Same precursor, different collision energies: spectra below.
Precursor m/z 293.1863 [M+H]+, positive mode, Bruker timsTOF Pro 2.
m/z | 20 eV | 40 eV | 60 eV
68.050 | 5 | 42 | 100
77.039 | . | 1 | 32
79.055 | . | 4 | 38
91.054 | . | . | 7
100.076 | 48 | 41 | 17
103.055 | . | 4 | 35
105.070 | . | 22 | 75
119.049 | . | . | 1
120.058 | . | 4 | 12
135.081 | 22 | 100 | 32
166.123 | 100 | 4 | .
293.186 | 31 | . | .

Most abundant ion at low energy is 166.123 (C10H16NO+); at high energy it is 68.050 (C4H6N+).
Q: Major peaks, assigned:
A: 166.123 C10H16NO+; 135.081 C9H11O+; 120.058 C8H8O+; 105.070 C8H9+; 103.055 C8H7+; 100.076 C5H10NO+; 79.055 C6H7+; 77.039 C6H5+
Q: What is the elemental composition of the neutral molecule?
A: C16H24N2O3
Q: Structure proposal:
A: COc1ccccc1CCN(C)C(=O)C1CC(OC)CN1
Q: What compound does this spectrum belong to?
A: (2S,4S)-4-methoxy-N-[2-(2-methoxyphenyl)ethyl]-N-methylpyrrolidine-2-carboxamide
